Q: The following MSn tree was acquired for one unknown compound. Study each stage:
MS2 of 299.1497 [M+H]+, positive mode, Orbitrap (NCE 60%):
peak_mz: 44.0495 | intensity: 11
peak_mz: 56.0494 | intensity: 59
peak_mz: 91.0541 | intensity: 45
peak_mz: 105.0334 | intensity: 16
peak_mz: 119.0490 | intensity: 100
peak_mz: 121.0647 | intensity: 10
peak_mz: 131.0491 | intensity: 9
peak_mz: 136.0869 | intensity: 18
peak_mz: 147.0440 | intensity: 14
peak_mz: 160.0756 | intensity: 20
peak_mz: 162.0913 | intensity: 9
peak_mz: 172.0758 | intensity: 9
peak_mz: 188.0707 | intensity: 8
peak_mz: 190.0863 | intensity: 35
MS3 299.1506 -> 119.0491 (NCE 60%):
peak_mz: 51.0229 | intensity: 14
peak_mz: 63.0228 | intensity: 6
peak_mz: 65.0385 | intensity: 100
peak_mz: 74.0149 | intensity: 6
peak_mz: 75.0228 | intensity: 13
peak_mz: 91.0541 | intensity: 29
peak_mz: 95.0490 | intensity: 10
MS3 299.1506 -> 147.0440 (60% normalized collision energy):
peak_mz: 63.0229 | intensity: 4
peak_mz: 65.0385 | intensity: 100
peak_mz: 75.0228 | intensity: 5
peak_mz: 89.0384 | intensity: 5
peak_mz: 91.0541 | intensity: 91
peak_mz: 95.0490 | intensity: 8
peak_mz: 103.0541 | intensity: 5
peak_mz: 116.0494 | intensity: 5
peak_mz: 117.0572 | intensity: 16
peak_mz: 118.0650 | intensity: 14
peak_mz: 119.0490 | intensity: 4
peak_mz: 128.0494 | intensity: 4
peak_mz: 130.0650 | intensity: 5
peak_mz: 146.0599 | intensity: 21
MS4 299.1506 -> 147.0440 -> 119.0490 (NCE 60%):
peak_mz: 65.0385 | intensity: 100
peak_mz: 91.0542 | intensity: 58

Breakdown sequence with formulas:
C16H19N4O2+ -(C8H12N4O)-> C8H7O+
C16H19N4O2+ -(C7H12N4)-> C9H7O2+ -(CO)-> C8H7O+
Best-fit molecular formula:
C16H18N4O2
Predicted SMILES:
Cc1cnc(NCCN2Cc3ccccc3OCC2=O)nc1
